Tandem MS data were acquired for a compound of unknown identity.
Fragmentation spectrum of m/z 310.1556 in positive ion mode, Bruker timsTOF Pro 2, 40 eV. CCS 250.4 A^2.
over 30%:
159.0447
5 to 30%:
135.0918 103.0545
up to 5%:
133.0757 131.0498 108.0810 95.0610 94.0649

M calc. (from [M+H]+): 310.1556 - 1.0073 = 309.1483 Da
Q: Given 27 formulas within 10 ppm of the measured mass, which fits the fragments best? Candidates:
C11H19N9S -0.3 ppm, 100%
C18H19N3O2 +1.9 ppm, 100%
C13H20ClN7 +4.7 ppm, 100%
In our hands C18H19N3O2 and C11H19N9S covered the product ions equally; we went with C18H19N3O2 (+1.9 ppm, RDBE 11).
My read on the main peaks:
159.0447 C10H7O2+, loss of C8H13N3
135.0918 C8H11N2+, loss of C10H9NO2
103.0545 C8H7+, loss of C10H13N3O2
Parts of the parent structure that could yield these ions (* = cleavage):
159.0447 *C(=O)c1oc2ccccc2c1C
135.0918 *CCCC(*)c1cnn(C)c1
Output: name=1-methyl-4-[1-(3-methyl-1-benzofuran-2-carbonyl)pyrrolidin-2-yl]-1H-pyrazole; formula=C18H19N3O2; smiles=Cc1c(C(=O)N2CCCC2c2cnn(C)c2)oc2ccccc12
